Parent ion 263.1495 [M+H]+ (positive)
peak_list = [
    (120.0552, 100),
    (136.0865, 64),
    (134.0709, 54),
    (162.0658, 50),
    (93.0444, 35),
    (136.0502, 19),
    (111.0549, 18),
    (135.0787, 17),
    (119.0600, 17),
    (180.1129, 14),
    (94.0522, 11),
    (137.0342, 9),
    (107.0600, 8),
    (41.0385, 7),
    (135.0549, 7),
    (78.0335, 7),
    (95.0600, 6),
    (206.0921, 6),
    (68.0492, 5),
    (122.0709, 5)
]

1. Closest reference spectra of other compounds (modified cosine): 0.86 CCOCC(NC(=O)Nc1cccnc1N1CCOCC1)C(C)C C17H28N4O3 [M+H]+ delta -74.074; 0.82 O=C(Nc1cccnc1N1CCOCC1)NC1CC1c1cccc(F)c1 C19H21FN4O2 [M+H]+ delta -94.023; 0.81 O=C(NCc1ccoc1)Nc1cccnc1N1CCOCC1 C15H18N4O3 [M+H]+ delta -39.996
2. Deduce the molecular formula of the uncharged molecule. C13H18N4O2
3. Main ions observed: 136.0865 C7H10N3+; 134.0709 C7H8N3+; 120.0552 C6H6N3+
4. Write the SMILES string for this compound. O=C(Nc1cccnc1N1CCOCC1)NC1CC1
5. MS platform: Orbitrap ID-X
6. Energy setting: NCE 60
